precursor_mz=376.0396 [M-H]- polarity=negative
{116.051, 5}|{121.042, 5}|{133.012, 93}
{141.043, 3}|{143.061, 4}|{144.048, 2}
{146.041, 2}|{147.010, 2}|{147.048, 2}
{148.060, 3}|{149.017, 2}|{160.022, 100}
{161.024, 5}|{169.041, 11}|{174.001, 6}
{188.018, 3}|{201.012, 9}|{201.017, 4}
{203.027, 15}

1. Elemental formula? C14H11F4N3O3S
2. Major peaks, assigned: 201.012 C10H5N2OS-; 160.022 C9H6NS-
3. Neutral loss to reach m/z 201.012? C4H5F4NO2
4. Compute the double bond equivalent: 9
5. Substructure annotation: amide; imide; urea; benzene ring; thiazole; trifluoromethyl; aryl fluoride
6. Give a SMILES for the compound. O=C(Cn1c(-c2ccccc2F)csc1=O)NC(=O)NCC(F)(F)F
7. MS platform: Bruker timsTOF Pro 2
8. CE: 60 eV
9. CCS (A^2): 174.8
